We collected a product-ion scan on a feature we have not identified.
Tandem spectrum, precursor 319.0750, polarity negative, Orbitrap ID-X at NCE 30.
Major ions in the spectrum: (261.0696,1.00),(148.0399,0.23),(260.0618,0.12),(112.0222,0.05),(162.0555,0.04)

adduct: [M-H]-
neutral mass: 320.0831
precursor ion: C15H15N2O4S-
fragments: 261.0696 C13H13N2O2S-; 260.0618 C13H12N2O2S-; 162.0555 C9H8NO2-; 148.0399 C8H6NO2-; 112.0222 C5H6NS-
formula: C15H16N2O4S
rdbe: 9
groups: carboxylic acid, amide, benzene ring, thiazole
smiles: Cc1nc(C)c(C(=O)Nc2ccc(OCC(=O)O)cc2C)s1
